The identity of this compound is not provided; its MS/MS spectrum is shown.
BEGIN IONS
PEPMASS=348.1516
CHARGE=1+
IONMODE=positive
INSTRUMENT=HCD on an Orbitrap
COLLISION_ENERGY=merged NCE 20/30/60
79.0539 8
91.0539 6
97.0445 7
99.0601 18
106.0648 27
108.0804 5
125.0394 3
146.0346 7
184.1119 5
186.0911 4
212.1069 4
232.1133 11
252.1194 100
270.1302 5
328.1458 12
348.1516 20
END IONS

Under [M+H]+, neutral M equals 348.1516 - 1.0073 = 347.1443 Da.
Elemental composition C18H19F2N3O2 (-0.6 ppm, RDBE 10), picked from 32 formulas within 5 ppm.
Key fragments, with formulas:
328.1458 C18H19FN3O2+, loss of hydrogen fluoride (FH)
252.1194 C14H16F2NO+, loss of C4H4N2O
232.1133 C14H15FNO+, loss of C4H5FN2O
106.0648 C7H8N+, loss of C11H12F2N2O2
99.0601 C6H8F+, loss of C12H12FN3O2
97.0445 C6H6F+, loss of C12H14FN3O2
79.0539 C6H7+, loss of C12H13F2N3O2
Which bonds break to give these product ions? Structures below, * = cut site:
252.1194 *Cc1cccc(NC(=O)C2CCCC(F)(F)C2)c1
106.0648 *Cc1cccc(N*)c1
79.0539 *c1cccc(*)c1
Confirmed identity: 3,3-difluoro-N-{3-[(2-oxo-1,2-dihydropyrimidin-1-yl)methyl]phenyl}cyclohexane-1-carboxamide, C18H19F2N3O2, O=C(Nc1cccc(Cn2cccnc2=O)c1)C1CCCC(F)(F)C1
